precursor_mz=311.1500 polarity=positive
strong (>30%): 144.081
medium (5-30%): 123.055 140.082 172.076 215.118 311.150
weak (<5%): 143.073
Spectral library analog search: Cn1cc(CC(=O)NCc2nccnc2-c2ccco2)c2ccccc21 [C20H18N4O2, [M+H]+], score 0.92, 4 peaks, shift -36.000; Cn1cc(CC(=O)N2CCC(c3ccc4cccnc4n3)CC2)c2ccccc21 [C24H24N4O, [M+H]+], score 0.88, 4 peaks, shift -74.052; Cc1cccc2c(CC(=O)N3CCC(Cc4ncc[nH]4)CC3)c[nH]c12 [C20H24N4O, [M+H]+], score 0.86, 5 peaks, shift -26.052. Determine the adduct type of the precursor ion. [M+H]+. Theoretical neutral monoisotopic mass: 310.1430. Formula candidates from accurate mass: C9H19F5N4O2 (-0.3 ppm), C17H18N4O2 (-0.8 ppm), C12H19ClN8 (+1.9 ppm), C12H21F3N4S (-3.8 ppm), C10H15FN10O (+4.2 ppm); 18 CHNOPSFCl formulas within 5 ppm. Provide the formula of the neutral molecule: C17H18N4O2. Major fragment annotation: 144.081 C10H10N+, 140.082 C6H10N3O+, 123.055 C6H7N2O+. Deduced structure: Cn1cc(CC(=O)NCCn2ncccc2=O)c2ccccc21. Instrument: Orbitrap ID-X. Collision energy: stepped or merged NCE 20/30/60.
